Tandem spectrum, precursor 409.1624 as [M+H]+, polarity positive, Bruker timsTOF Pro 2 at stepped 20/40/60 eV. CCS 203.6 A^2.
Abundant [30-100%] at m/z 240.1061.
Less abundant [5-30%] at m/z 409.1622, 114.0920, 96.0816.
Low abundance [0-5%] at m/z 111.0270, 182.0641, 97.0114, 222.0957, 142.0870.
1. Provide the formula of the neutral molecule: C20H28N2O3S2
2. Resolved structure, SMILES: c1cscc1C1CN(CC(O)CCN2CCOC(c3ccsc3)C2)CCO1
